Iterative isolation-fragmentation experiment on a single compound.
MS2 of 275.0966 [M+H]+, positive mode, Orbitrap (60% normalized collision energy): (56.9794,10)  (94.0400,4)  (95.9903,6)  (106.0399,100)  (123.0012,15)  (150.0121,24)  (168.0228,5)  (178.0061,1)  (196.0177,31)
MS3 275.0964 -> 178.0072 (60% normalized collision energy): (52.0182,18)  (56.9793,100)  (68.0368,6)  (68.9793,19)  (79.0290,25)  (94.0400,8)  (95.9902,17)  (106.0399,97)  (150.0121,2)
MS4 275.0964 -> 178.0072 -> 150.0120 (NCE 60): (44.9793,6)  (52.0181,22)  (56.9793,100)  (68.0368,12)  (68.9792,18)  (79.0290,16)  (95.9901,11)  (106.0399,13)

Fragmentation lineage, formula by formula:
C13H15N4OS+ -(C6H11N)-> C7H4N3OS+ -(CO)-> C6H4N3S+
1. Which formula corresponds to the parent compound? C13H14N4OS
2. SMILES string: C=CCN(C(=O)c1csc(-c2cnc[nH]2)n1)C1CC1
